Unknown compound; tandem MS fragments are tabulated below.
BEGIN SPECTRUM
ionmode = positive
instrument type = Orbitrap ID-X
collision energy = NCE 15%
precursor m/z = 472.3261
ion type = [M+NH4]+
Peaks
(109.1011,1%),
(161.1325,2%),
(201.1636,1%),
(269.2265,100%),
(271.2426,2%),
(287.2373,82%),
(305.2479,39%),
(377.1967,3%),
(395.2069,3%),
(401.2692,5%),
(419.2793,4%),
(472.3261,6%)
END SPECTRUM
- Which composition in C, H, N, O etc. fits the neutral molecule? C25H42O7
- Structure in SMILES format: OCC=C(C)CCC1C(=C)C(OC2OCC(O)C(O)C2O)CC2C(C)(C)C(O)CCC12C
